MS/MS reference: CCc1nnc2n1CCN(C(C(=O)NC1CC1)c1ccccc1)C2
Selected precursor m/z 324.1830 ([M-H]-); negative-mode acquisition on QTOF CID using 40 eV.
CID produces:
BEGIN PEAKS
95.0498 = 22
109.0643 = 5
110.0731 = 100 [C5H8N3-]
132.0809 = 2 [C9H10N-]
158.0627 = 3 [C10H8NO-]
213.1146 = 20 [C12H13N4-]
241.1448 = 3 [C14H17N4-]
END PEAKS
Ion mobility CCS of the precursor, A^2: 186.2
